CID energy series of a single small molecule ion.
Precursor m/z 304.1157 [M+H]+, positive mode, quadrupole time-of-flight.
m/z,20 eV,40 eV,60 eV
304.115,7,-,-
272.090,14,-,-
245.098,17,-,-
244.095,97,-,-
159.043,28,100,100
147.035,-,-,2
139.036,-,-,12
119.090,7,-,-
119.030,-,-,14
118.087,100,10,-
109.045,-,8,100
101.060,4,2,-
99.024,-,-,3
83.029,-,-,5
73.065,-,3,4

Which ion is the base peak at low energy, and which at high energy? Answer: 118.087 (C5H12NO2+) and 159.043 (C8H6F3+), respectively.
fragments	272.090 C13H13F3NO2+; 244.095 C12H13F3NO+; 159.043 C8H6F3+; 139.036 C8H5F2+; 119.030 C8H4F+; 118.087 C5H12NO2+
formula	C14H16F3NO3
smiles	COC(=O)C(C)(C)NC(=O)Cc1ccc(C(F)(F)F)cc1
